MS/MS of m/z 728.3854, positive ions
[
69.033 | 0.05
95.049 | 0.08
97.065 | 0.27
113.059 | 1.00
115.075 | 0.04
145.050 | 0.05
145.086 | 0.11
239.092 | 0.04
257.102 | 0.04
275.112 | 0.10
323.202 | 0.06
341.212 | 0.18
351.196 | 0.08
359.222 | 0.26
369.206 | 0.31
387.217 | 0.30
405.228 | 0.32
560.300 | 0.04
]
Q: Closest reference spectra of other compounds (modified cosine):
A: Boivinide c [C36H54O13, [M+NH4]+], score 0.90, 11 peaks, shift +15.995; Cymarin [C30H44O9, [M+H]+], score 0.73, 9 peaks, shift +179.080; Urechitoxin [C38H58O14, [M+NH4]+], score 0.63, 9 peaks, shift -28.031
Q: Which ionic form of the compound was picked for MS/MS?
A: [M+NH4]+
Q: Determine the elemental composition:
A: C36H54O14
Q: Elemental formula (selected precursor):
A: C36H58NO14+
Q: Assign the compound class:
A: Steroids and steroid derivatives / Steroid lactones
Q: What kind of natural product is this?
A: Terpenoids / Steroids / Cardenolides
Q: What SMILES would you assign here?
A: COC1CC(OC2CCC3(C=O)C4CCC5(C)C(C6=CC(=O)OC6)CCC5(O)C4CCC3(O)C2)OC(C)C1OC1OC(CO)C(O)C(O)C1O
Q: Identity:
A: Strophanthin K
Q: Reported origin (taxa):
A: Strophanthus kombe, Adonis tianschanica, Adonis mongolica
Q: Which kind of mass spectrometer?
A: Orbitrap ID-X
Q: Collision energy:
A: NCE 20%
